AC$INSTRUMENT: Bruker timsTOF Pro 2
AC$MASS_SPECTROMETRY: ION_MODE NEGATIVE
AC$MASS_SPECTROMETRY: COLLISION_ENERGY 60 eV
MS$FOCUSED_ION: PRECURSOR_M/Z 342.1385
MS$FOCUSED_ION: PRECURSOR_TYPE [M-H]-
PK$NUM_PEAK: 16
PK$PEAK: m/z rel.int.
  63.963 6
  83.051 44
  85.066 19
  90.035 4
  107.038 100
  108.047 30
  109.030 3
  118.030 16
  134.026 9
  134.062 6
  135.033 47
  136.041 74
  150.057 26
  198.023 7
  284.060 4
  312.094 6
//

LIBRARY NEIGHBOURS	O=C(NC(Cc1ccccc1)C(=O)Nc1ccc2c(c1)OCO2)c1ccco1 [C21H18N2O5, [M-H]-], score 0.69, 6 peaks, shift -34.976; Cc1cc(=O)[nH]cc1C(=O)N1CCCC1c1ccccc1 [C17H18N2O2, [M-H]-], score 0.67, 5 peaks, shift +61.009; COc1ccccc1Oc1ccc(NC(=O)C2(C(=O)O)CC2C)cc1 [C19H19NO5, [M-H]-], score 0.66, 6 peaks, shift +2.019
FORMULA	C16H25NO5S
SMILES	COc1cc(C)c(NS(=O)(=O)CCOCC2CCC2)cc1OC
